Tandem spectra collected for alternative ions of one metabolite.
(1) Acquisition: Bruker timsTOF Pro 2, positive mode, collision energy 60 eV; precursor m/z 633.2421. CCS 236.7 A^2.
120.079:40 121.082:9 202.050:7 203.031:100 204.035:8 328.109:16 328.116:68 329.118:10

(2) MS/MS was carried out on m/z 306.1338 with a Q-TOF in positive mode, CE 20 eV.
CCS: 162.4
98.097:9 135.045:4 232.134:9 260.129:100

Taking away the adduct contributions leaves 305.1264 from 633.2421 as [2M+Na]+, 305.1265 from 306.1338 as [M+H]+.
{"formula": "C16H19NO5", "fragments": "from the [2M+Na]+ precursor, 328.116 C16H19NNaO5+, 203.031 C9H8NaO4+, 202.050 C11H8NO3+, 120.079 C6H11NNa+", "smiles": "C1CCCC(NC(=O)C2COc3ccccc3O2)(C(=O)O)C1"}
